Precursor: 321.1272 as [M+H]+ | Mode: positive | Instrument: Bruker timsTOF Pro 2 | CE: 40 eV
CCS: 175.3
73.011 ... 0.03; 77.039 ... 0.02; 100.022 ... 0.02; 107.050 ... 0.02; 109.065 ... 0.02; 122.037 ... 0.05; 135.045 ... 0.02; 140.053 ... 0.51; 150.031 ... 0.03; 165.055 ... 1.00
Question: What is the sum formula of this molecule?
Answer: C16H20N2O3S
Question: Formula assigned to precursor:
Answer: C16H21N2O3S+
Question: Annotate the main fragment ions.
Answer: 165.055 C9H9O3+, 150.031 C8H6O3+, 140.053 C7H10NS+, 122.037 C7H6O2+
Question: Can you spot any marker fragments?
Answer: 135.045 = methylenedioxybenzyl or methoxybenzoyl
Question: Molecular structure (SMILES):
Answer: COc1ccc(C(=O)NC(C)(C)c2ncc(C)s2)c(OC)c1
Question: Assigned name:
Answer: 2,4-dimethoxy-N-[2-(5-methyl-1,3-thiazol-2-yl)propan-2-yl]benzamide
